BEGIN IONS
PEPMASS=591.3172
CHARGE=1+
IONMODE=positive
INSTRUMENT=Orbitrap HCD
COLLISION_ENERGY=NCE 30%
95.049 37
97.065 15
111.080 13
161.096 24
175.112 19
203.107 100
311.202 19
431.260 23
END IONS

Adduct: [M+H]+
Neutral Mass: 590.3091
Precursor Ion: C32H47O10+
Fragments: 311.202 C21H27O2+; 203.107 C13H15O2+; 175.112 C12H15O+; 161.096 C11H13O+; 95.049 C6H7O+
Formula: C32H46O10
Rdbe: 10
Class: Prenol lipids / Triterpenoids
Groups: carboxylic acid, ester, ketone, alcohol
Smiles: CC(=O)OC(C)(C)C=CC(=O)C(C)(O)C1C(O)CC2(C)C3CC=C(C(C)(C)C(=O)O)C(CC(=O)O)C3(C)C(=O)CC12C
